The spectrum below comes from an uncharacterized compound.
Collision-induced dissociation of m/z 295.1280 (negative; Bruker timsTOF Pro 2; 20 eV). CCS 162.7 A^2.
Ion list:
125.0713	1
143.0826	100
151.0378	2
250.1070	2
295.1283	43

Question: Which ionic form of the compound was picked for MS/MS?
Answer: [M-H]-
Question: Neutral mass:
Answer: 296.1348
Question: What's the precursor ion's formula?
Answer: C12H18F3N2O3-
Question: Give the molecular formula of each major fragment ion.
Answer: 143.0826 C6H11N2O2-
Question: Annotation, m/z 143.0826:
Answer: C6H11N2O2-
Question: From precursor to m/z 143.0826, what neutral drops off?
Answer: C6H7F3O
Question: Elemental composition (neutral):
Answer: C12H19F3N2O3
Question: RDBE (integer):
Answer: 3
Question: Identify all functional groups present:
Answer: amide; alcohol; piperidine; trifluoromethyl
Question: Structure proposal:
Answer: CC(C)(CC(=O)N1CCCC(O)(C(N)=O)C1)C(F)(F)F
